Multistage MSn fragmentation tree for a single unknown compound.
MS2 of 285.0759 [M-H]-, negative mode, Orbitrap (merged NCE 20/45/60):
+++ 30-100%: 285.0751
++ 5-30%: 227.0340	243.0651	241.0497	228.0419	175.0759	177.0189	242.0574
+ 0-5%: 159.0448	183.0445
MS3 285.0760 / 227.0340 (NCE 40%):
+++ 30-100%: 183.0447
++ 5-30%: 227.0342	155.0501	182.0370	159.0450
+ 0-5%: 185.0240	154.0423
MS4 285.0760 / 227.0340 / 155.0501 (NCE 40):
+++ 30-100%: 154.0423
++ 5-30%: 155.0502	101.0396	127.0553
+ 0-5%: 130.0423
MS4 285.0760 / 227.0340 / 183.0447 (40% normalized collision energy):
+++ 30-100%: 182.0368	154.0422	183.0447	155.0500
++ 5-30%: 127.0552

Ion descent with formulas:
C16H13O5-, minus C3H6O gives C13H7O4-, minus CO2 gives C12H7O2-
formula: C16H14O5
smiles: COc1ccc(C2CC(=O)Oc3cc(O)cc(O)c32)cc1
name: (4R)-5,7-dihydroxy-4-(4-methoxyphenyl)-3,4-dihydro-2H-1-benzopyran-2-one
